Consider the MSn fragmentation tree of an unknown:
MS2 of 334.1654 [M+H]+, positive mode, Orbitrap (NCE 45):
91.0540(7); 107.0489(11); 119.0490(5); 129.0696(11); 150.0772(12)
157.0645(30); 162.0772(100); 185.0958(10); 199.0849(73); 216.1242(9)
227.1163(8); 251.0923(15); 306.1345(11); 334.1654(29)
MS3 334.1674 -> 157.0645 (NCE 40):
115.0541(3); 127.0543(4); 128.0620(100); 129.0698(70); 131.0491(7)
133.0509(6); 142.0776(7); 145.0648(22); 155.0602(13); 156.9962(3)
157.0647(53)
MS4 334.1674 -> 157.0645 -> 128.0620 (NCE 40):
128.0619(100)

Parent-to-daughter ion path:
C19H20N5O+ -(C8H11N5)-> C11H9O+ -(CHO)-> C10H8+
1. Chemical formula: C19H19N5O
2. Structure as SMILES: Cn1ncc2c(N3CCCC4(C=Cc5ccccc5O4)C3)ncnc21
